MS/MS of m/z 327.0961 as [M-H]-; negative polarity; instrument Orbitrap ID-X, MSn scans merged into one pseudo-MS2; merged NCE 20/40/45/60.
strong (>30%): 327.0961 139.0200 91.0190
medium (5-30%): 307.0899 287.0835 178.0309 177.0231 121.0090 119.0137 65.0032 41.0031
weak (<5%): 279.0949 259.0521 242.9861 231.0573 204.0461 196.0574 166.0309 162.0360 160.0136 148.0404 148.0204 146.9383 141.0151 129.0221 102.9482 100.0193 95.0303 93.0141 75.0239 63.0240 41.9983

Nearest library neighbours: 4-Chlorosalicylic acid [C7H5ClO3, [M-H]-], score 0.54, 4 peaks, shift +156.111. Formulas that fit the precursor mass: C15H15F3N2O3 (-0.3 ppm), C11H21ClN2O7 (-1.1 ppm), C20H18ClFO (+1.1 ppm), C12H19ClF6O (+1.6 ppm), C12H22ClFN2O3S (+3.1 ppm); 38 CHNOPSFCl formulas within 5 ppm. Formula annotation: C15H15F3N2O3. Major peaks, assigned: 307.0899 C15H13F2N2O3-; 177.0231 C9H4FNO2-; 119.0137 C7H3O2-; 91.0190 C6H3O-; 65.0032 C4HO-. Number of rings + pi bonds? 8. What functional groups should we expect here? amide; lactam; phenol; benzene ring; piperazine; trifluoromethyl. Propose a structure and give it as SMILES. O=C(c1cc(O)ccc1C(F)(F)F)N1CCN(C2CC2)C(=O)C1.
